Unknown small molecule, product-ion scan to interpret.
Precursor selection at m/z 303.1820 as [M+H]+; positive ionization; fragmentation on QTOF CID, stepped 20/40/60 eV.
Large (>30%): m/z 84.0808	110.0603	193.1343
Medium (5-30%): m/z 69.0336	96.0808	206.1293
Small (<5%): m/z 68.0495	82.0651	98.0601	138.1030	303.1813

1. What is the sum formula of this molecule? C16H22N4O2
2. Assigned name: 2-(5-cyclopropyl-1,2,4-oxadiazol-3-yl)-1-[(4,5-dimethyl-1,3-oxazol-2-yl)methyl]piperidine
3. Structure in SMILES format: Cc1nc(CN2CCCCC2c2noc(C3CC3)n2)oc1C
